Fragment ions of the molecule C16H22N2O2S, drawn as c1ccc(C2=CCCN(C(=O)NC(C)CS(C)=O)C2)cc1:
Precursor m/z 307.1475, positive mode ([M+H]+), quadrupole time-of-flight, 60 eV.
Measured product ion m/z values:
#Mass	Rel. Int.	Annotation
128.063	100	C10H8+
113.072	31	C5H9N2O+
115.055	29	C9H7+
91.055	18
127.055	14	C10H7+
141.071	10	C11H9+
167.076	8
117.071	7	C9H9+
158.061	7	C10H8NO+
103.054	6	C8H7+
84.045	5	C4H6NO+
77.040	4	C6H5+
